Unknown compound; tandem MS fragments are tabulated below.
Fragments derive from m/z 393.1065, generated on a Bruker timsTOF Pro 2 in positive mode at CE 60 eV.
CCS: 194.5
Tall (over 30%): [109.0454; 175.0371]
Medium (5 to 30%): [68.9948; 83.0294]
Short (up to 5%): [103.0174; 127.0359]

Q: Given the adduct [M+H]+, what is the neutral mass? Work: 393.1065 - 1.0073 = 392.0992 Da.
Elemental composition C19H15F3N2O4 (+2.1 ppm, RDBE 12), picked from 185 formulas within 10 ppm.
With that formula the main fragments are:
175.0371 C8H6F3O+, loss of C11H10N2O3
68.9948 CF3+, loss of C18H16N2O4
Substructure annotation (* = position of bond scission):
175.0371 *Cc1ccc(OC(F)(F)F)cc1
68.9948 *C(F)(F)F
The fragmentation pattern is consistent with c1cc(OC(F)(F)F)ccc1CN(C)C(=O)c1ccc2c(c1)C(=O)N(C)C2=O, formula C19H15F3N2O4.
